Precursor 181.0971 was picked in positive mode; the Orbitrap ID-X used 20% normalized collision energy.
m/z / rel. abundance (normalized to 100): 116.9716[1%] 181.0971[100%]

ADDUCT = [M+H]+
CANDIDATE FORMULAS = C9H12N2O2 (-0.3 ppm), C4H13ClN6 (+4.5 ppm)
FORMULA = C9H12N2O2
RDBE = 5
